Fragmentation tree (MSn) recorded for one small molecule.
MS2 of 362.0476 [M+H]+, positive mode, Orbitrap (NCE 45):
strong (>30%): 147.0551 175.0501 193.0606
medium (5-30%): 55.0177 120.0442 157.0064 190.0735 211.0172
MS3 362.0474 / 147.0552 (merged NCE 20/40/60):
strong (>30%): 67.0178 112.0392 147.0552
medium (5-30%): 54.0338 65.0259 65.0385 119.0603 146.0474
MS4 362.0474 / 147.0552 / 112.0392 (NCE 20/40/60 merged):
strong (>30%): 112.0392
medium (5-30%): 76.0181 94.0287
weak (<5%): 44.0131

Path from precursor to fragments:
C12H16N3O6S2+, minus C4H9NO5S2 gives C8H7N2O+
Q: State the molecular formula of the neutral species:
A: C12H15N3O6S2
Q: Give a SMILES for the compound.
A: CS(=O)(=O)CCNS(=O)(=O)c1ccc(N2C(=O)CCC2=O)nc1
